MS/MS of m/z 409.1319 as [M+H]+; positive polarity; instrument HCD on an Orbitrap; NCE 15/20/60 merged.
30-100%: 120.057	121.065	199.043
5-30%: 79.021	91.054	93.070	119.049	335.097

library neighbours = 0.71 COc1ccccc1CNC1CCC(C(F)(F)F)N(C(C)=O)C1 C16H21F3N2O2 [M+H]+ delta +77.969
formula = C20H24O7S
diagnostic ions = 91.054 = benzyl/tropylium
class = Phenylpropanoids and polyketides / Phenylpropanoic acids
smiles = CCOC(Cc1ccc(OCCc2ccc(OS(C)(=O)=O)cc2)cc1)C(=O)O
name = Tesaglitazar
